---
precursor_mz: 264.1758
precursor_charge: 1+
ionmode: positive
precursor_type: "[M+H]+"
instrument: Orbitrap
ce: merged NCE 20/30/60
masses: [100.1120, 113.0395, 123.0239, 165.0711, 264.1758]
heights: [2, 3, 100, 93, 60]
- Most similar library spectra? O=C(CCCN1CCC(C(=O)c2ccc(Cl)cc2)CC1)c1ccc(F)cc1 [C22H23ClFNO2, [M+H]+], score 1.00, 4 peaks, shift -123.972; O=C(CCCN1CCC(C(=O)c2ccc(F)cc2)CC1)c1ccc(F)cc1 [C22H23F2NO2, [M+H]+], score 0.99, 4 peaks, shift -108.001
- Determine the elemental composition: C16H22FNO
- Which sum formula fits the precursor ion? C16H23FNO+
- Chemical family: Organic oxygen compounds > Organooxygen compounds > Carbonyl compounds
- Can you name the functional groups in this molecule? ketone; tertiary amine; benzene ring; piperidine; aryl fluoride
- SMILES: C(CCN1CCC(C)CC1)C(=O)c1ccc(F)cc1
- What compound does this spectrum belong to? Melperone
